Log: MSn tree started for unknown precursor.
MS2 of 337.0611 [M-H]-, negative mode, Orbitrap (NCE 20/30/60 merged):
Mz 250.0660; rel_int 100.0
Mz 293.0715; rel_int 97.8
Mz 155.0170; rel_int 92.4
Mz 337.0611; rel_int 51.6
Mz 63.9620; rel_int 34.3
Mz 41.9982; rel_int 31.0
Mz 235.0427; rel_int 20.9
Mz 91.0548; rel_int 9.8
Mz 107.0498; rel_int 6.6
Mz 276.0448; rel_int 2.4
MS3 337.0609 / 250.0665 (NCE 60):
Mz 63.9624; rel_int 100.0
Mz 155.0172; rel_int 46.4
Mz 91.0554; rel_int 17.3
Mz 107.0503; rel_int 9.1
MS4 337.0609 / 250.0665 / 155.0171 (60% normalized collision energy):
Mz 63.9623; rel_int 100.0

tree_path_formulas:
C13H13N4O5S-, minus C2HNO3 gives C11H12N3O2S-, minus C4H5N3 gives C7H7O2S-
{"formula": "C13H14N4O5S", "smiles": "Cc1cc(S(=O)(=O)Nc2cnn(CC(N)=O)c2)ccc1C(=O)O"}
